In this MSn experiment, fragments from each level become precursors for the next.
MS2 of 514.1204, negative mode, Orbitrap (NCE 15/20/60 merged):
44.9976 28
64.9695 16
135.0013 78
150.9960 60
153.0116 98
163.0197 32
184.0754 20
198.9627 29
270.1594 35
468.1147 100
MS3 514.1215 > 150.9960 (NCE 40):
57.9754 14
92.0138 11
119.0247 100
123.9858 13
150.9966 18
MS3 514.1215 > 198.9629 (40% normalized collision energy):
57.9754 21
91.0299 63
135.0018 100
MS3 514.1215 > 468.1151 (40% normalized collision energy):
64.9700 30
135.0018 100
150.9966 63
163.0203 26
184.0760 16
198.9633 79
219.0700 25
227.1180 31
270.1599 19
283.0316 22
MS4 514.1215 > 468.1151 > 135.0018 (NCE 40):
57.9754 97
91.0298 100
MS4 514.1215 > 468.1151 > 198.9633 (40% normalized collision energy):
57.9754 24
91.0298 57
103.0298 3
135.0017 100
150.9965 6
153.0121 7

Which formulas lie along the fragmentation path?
C23H24N5O5S2- -(CH2O2)-> C22H22N5O3S2- -(C16H19N3O3S)-> C6H3N2S-
C23H24N5O5S2- -(CH2O2)-> C22H22N5O3S2- -(C16H19N3O)-> C6H3N2O2S2-
ADDUCT	[M+HCOO]-
FORMULA	C22H23N5O3S2
SMILES	O=C(CCCc1c[nH]c2ccccc12)N1CCN(S(=O)(=O)c2cccc3nsnc23)CC1
